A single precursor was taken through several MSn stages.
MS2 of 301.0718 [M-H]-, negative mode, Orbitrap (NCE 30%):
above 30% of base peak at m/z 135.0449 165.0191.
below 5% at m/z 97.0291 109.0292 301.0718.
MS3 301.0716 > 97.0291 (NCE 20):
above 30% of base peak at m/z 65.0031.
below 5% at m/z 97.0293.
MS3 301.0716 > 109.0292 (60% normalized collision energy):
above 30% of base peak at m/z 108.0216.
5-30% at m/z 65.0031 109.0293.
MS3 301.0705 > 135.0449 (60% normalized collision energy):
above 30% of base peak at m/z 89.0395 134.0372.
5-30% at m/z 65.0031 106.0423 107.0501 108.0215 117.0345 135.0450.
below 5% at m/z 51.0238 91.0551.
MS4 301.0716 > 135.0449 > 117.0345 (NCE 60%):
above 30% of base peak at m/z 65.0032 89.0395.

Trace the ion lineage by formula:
C16H13O6- -(C11H8O4)-> C5H5O2-
C16H13O6- -(C10H8O4)-> C6H5O2-
C16H13O6- -(C8H6O4)-> C8H7O2- -(H2O)-> C8H5O-
Q: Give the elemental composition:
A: C16H14O6
Q: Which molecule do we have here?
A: Blumeatin
Q: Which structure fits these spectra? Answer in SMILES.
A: c1c(O)cc(O)cc1C1CC(=O)c2c(O)cc(OC)cc2O1
Q: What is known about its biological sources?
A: Vitex agnus-castus, Dodonaea viscosa
